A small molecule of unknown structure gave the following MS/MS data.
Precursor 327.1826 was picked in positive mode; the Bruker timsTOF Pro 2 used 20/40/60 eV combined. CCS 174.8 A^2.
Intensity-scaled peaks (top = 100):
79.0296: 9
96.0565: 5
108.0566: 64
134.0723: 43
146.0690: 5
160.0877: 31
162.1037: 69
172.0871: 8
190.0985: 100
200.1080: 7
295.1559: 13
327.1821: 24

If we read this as [M+H]+, the neutral should be 327.1826 - 1.0073 = 326.1753 Da.
For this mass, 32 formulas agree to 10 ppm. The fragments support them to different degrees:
C15H23FN4O3 -0.3 ppm, 98%
C16H27N2O3P -1.9 ppm, 98%
C9H24FN8O2P +2.9 ppm, 97%
C18H22N4O2 +3.2 ppm, 99%
C11H19FN10O +7.9 ppm, 99%
Result: C18H22N4O2 (+3.2 ppm, RDBE 10). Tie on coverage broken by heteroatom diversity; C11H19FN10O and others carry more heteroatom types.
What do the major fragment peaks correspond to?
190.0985 C10H12N3O+, loss of C8H11NO
162.1037 C9H12N3+, loss of C9H11NO2
160.0877 C9H10N3+, loss of C9H13NO2
134.0723 C7H8N3+, loss of C11H15NO2
108.0566 C5H6N3+, loss of C13H17NO2
Pieces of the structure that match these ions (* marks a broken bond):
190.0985 *C(=O)C1CCN(c2ncccn2)CC1
162.1037 *C1CCN(c2ncccn2)CC1
160.0877 *C1CCN(c2ncccn2)CC1
Spectrum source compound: COCc1cccc(NC(=O)C2CCN(c3ncccn3)CC2)c1, C18H22N4O2.
